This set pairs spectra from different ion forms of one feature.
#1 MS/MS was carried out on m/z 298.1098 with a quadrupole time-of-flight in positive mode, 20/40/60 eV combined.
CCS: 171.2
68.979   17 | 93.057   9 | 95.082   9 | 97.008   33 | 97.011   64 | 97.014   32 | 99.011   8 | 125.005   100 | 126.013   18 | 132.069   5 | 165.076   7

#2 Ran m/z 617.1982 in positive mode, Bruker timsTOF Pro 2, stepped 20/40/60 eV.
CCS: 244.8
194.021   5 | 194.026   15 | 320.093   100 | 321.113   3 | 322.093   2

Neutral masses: 297.1025 from 298.1098 as [M+H]+; 297.1045 from 617.1982 as [2M+Na]+.
Formula	C14H19NO4S
Fragments	from the [2M+Na]+ precursor, 320.093 C14H19NNaO4S+, 194.026 C7H9NNaO2S+
Smiles	Cc1ccc(S(=O)(=O)NC2(C(=O)O)CCCCC2)cc1
